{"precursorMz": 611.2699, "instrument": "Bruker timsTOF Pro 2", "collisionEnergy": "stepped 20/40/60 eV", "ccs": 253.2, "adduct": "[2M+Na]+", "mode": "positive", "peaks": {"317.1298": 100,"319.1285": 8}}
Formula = C15H22N2O2S
